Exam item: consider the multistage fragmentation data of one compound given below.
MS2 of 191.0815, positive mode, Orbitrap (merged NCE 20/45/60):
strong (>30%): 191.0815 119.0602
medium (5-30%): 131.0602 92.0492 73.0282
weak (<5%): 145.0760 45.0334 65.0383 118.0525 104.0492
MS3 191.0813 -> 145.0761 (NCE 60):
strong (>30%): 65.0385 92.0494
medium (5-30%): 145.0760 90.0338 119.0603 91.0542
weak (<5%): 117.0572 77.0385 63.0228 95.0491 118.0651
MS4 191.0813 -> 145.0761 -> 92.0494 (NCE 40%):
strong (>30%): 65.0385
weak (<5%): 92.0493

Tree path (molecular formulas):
C10H11N2O2+ -(CH2O2)-> C9H9N2+ -(C3H3N)-> C6H6N+
ADDUCT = [M+H]+
FORMULA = C10H10N2O2
SMILES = O=C(O)CCn1cnc2ccccc21
